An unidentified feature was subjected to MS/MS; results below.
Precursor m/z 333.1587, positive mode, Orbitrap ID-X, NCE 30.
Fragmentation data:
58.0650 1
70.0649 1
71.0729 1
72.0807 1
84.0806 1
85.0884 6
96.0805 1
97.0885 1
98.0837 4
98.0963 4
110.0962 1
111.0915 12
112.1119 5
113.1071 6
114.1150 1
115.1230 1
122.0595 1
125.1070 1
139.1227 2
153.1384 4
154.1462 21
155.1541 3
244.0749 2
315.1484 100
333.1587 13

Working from [M+H]+: M = 333.1587 - 1.0073 = 332.1514 Da.
formula_candidates=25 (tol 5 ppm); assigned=C13H24N4O4S; error=-1.2 ppm; rdbe=4
Explaining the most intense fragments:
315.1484 C13H23N4O3S+, loss of water (H2O)
154.1462 C9H18N2+, loss of C4H7N2O4S
113.1071 C6H13N2+, loss of C7H12N2O4S
112.1119 C7H14N+, loss of C6H11N3O4S
111.0915 C6H11N2+, loss of C7H14N2O4S
98.0963 C6H12N+, loss of C7H13N3O4S
85.0884 C5H11N+, loss of C8H14N3O4S
Rough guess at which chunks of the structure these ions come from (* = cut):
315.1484 *C(C)(C)CN1CCN(S(=O)(=O)c2c(N)noc2C)CC1C
154.1462 *N1CCN(CC(*)(C)C)C(C)C1
113.1071 *CN1CCN(*)CC1C
111.0915 *CN1CCN(*)CC1C
Our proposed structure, Cc1onc(N)c1S(=O)(=O)N1CCN(CC(C)(C)O)C(C)C1, matches the formula C13H24N4O4S.
Other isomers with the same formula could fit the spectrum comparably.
